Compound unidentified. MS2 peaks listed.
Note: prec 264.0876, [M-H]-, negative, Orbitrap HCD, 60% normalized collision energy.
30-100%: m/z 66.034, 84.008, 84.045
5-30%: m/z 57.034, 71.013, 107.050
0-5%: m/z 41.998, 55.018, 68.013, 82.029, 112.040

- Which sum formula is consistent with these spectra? C13H15NO5
- SMILES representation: O=C(O)C1CC(O)CN1C(=O)OCc1ccccc1
